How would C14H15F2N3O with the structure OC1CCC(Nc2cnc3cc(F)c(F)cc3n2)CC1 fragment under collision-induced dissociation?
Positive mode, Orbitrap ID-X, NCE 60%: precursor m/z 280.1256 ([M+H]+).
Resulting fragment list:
LARGE (above 30% of base peak): 79.0541 / 81.0698 / 165.0260 / 182.0526 / 183.0366 | MEDIUM (5-30%): 53.0385 / 155.0415 / 166.0214 | SMALL (below 5%): 41.0386 / 55.0542 / 65.0385 / 95.0491
